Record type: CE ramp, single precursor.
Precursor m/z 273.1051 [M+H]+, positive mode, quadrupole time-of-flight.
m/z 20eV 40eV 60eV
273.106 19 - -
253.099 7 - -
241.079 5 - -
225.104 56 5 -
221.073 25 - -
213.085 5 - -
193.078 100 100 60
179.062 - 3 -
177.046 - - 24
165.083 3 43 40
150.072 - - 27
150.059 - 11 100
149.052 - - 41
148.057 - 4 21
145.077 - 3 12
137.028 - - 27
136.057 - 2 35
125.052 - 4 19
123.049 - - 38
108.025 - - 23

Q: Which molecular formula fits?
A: C12H14F2N2O3
Q: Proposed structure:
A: COC(=O)Nc1ccc(NC(=O)C(C)(C)F)cc1F
Q: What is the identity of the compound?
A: methyl N-[2-fluoro-4-(2-fluoro-2-methylpropanamido)phenyl]carbamate
